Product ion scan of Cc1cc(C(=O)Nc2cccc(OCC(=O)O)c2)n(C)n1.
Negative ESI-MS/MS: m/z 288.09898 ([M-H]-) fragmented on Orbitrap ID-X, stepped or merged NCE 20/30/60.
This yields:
41.99806|4% <CNO->
54.03439|13%
65.99801|6%
90.03446|3% <C6H4N->
134.02441|45% <C7H4NO2->
230.09313|100% <C12H12N3O2->
244.10861|5% <C13H14N3O2->
288.09851|7% <C14H14N3O4->
